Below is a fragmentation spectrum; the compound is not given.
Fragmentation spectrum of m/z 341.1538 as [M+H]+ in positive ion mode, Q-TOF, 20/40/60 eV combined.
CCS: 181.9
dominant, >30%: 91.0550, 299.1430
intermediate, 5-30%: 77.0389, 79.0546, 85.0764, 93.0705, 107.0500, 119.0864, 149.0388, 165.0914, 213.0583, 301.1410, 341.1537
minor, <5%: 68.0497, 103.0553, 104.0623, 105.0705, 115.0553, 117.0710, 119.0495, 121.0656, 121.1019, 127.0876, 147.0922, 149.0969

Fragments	299.1430 C14H23N2O3S+, 91.0550 C7H7+, 85.0764 C4H9N2+
Neutral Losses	C2H2O (ketene) to 299.1430
Diagnostic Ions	91.0550 = benzyl/tropylium, 77.0389 = phenyl
Formula	C16H24N2O4S
Groups	amide, methoxy, sulfonamide, benzene ring, piperazine
Smiles	COc1ccc(C(C)C)cc1S(=O)(=O)N1CCN(C(C)=O)CC1
